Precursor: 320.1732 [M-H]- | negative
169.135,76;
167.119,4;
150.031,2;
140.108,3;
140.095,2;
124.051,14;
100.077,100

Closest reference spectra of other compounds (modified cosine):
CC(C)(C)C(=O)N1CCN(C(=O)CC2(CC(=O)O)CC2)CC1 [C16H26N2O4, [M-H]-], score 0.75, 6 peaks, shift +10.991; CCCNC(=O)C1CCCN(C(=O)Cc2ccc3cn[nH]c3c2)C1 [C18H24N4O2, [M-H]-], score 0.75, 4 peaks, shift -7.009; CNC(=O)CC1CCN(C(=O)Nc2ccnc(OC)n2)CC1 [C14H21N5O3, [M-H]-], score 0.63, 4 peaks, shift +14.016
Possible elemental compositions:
C15H23N5O3 (+1.2 ppm), C14H28ClN3O3 (-4.5 ppm), C10H23F4N5O2 (+5.3 ppm), C13H20FN9 (-6.5 ppm); 16 CHNOPSFCl formulas within 10 ppm
Top-ranked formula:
C15H23N5O3
Ion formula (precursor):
C15H22N5O3-
Major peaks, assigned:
169.135 C9H17N2O-; 167.119 C9H15N2O-; 124.051 C5H6N3O-; 100.077 C5H10NO-
How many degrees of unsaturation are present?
7
SMILES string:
COc1nccc(NC(=O)N2CCN(C(=O)C(C)(C)C)CC2)n1
Which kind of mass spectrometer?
Bruker timsTOF Pro 2
Collision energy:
40 eV
CCS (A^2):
185.8
